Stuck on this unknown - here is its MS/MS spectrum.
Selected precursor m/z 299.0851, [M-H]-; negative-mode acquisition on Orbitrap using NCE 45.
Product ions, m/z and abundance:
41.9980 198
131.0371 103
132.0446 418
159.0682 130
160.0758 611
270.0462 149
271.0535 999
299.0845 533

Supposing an [M-H]- ion, M works out to 299.0851 + 1.0073 = 300.0924 Da.
Considering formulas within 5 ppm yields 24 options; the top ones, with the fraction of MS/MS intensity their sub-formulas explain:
C13H14F2N2O4 +0.7 ppm, 56%
C16H16N2O2S -2.9 ppm, 100%
C7H18FN6O2PS -3.3 ppm, 100%
C8H18ClFN6OS -3.9 ppm, 84%
Rather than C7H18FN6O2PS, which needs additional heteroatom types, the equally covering C16H16N2O2S is selected (-2.9 ppm, RDBE 10).
Which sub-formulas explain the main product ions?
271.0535 C14H11N2O2S-, loss of ethylene (C2H4)
270.0462 C14H10N2O2S-, loss of C2H5
160.0758 C10H10NO-, loss of C6H5NOS
132.0446 C8H6NO-, loss of C8H9NOS
41.9980 CNO-, loss of C15H15NOS; cyanate
Fragmentation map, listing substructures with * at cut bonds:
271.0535 *N1C(=O)Cc2cc(C(=O)NCc3cccs3)ccc21
270.0462 *N1C(=O)Cc2cc(C(=O)NCc3cccs3)ccc21
160.0758 *c1ccc2c(c1)CC(=O)N2CC
132.0446 *c1ccc2c(c1)CC(=O)N2*
Solution: 1-ETHYL-2-OXO-N-[(THIOPHEN-2-YL)METHYL]-2,3-DIHYDRO-1H-INDOLE-5-CARBOXAMIDE (C16H16N2O2S), SMILES CCN1C(=O)Cc2cc(C(=O)NCc3cccs3)ccc21.
